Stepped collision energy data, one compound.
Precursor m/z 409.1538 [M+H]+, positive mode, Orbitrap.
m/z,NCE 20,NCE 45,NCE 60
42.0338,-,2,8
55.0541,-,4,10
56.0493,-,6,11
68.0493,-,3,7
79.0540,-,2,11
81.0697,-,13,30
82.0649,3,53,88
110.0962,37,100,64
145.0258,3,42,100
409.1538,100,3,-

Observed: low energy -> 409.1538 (C21H21F4N2O2+) base peak; high energy -> 145.0258 (C7H4F3+) base peak.
Question: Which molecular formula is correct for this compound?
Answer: C21H20F4N2O2
Question: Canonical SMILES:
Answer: O=C(OC1CN2CCC1CC2)N(Cc1cc(F)c(F)c(F)c1)c1cccc(F)c1
Question: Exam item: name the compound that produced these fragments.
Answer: Tarafenacin
